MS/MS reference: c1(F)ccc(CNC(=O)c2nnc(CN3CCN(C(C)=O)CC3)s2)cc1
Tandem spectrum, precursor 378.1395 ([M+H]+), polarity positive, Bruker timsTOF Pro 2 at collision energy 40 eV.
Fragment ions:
- above 30% of base peak: 99.0919 [C5H11N2+], 141.1026 [C7H13N2O+]
- 5-30%: 86.0602 [C4H8NO+], 112.0761 [C6H10NO+]
- below 5%: 70.0655 [C4H8N+], 82.0653 [C5H8N+]
CCS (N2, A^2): 202.0
